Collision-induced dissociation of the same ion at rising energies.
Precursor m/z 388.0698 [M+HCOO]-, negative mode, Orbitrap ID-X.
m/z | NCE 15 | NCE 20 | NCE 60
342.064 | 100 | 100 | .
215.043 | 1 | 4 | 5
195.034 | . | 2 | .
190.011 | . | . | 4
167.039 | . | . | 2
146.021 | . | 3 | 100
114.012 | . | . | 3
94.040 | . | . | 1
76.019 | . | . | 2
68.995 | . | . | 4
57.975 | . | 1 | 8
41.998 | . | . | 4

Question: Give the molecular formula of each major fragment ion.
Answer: 342.064 C13H11F3N5OS-
Question: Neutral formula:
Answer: C13H12F3N5OS
Question: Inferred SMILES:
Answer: Cc1nnc(N2CC(NC(=O)c3ccc(C(F)(F)F)nc3)C2)s1
